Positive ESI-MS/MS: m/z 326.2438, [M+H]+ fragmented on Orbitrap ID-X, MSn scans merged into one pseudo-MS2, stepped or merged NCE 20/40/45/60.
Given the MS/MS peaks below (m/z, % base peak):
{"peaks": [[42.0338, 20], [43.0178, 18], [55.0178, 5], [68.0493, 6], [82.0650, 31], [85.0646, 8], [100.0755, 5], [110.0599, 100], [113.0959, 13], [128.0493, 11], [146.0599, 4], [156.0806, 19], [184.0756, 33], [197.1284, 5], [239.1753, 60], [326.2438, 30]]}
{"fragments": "239.1753 C13H23N2O2+; 110.0599 C6H8NO+; 82.0650 C5H8N+", "neutral_losses": "C4H9NO (morpholine) to 239.1753", "diagnostic_ions": "100.0755 = methylene-morpholinium", "formula": "C17H31N3O3", "rdbe": "4", "smiles": "CC(NC1CC(=O)N(CCN2CCOCC2)C1)C1(C)CCCO1"}
